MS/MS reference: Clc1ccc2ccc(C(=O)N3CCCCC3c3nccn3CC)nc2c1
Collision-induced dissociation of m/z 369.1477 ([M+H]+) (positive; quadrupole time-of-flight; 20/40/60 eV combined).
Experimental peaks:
- dominant (>30%): 162.011 [C9H5ClN+] 369.149 [C20H22ClN4O+]
- intermediate (5-30%): 121.077 [C7H9N2+] 135.092 [C8H11N2+] 163.123 [C10H15N2+] 206.129 [C11H16N3O+]
- minor (<5%): 81.045 [C4H5N2+] 107.061 [C6H7N2+] 109.076 [C6H9N2+] 119.061 [C7H7N2+] 164.026 [C9H7ClN+] 180.022 190.006 [C10H5ClNO+] 273.080 [C15H14ClN2O+] 300.090 351.138 [C20H20ClN4+]
CCS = 188.8
